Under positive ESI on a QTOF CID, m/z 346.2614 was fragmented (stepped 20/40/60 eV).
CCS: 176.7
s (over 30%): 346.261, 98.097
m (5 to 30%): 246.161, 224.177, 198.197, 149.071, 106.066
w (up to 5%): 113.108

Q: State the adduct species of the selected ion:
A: [M+H]+
Q: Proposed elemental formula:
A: C19H31N5O
Q: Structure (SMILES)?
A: CN1CCN(CC2CCN(C(=O)NCCc3cccnc3)CC2)CC1
Q: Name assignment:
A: 4-[(4-methylpiperazin-1-yl)methyl]-N-[2-(pyridin-3-yl)ethyl]piperidine-1-carboxamide
